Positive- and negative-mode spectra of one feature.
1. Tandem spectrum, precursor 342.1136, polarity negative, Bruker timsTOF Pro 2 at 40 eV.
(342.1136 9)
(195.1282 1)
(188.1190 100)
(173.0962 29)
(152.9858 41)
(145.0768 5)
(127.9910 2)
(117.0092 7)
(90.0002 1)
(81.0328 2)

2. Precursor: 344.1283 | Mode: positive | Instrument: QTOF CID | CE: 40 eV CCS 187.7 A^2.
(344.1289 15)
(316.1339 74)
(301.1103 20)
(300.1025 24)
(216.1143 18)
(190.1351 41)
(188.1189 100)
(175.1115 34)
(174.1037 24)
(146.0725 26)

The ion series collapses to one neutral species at 343.1209 from 342.1136 as [M-H]-; 343.1210 from 344.1283 as [M+H]+.
Determine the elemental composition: C17H18ClN5O. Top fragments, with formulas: from the [M-H]- precursor, 188.1190 C11H14N3-; 152.9858 C6H2ClN2O-; 117.0092 C6HN2O-. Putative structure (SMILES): Cc1nn(C)c2nc(C(C)C)cc(C(=O)Nc3ccc(Cl)cn3)c12.
